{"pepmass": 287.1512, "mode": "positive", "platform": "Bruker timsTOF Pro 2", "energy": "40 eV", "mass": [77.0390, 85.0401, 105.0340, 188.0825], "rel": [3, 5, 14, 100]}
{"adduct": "[M+H]+", "neutral_mass": "286.1430", "formula": "C15H18N4O2", "name": "2-[methyl(5-phenyl-1,2,4-oxadiazol-3-yl)amino]-1-(pyrrolidin-1-yl)ethan-1-one", "smiles": "o1nc(N(C)CC(=O)N2CCCC2)nc1-c1ccccc1"}
